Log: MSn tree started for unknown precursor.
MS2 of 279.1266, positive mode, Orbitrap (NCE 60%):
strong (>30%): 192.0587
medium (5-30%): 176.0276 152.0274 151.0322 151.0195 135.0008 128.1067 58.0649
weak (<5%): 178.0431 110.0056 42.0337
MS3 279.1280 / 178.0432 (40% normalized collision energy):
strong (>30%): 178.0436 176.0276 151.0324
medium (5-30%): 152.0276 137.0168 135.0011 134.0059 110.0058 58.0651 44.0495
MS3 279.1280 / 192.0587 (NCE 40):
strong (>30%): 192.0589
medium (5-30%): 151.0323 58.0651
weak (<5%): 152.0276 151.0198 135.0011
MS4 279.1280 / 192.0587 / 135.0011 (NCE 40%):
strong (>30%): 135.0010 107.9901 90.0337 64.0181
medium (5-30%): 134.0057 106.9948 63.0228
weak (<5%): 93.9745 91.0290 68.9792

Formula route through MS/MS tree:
C13H19N4OS+, minus C5H11NO gives C8H8N3S+
C13H19N4OS+, minus C4H9NO gives C9H10N3S+, minus C3H7N gives C6H3N2S+
adduct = [M+H]+
formula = C13H18N4OS
smiles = CC(CN1CCOCC1)Nc1ncnc2sccc12
